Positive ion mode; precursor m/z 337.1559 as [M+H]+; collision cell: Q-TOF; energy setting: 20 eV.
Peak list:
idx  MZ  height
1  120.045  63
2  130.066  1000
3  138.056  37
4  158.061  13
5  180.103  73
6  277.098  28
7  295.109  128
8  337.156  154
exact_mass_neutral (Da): 336.1474. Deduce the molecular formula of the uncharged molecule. C20H20N2O3. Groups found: ester; amide; benzene ring; indole. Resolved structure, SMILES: [nH]1cc(CC(=O)Nc2ccc(C(=O)OCCC)cc2)c2ccccc12.
